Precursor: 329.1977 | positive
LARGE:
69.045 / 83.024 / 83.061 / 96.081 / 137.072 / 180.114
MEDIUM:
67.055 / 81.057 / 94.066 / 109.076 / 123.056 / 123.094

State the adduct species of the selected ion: [M+H]+
Calc. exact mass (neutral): 328.1899
Possible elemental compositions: C18H24N4O2 (+1.5 ppm), C11H21FN10O (+6.2 ppm), C11H29FN6S2 (+7.6 ppm), C16H23F3N4 (+9.0 ppm), C14H20N10 (+9.7 ppm); 30 CHNOPSFCl formulas within 10 ppm
What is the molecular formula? C18H24N4O2
Exercise: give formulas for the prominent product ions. 180.114 C9H14N3O+, 137.072 C7H9N2O+, 96.081 C6H10N+, 83.024 C3H3N2O+, 69.045 C3H5N2+
Assigned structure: C1CN(CC(=O)Nc2cccc(CC)c2)CCC1c1nc(C)no1
MS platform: Bruker timsTOF Pro 2
Collision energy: 60 eV
Collision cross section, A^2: 255.3
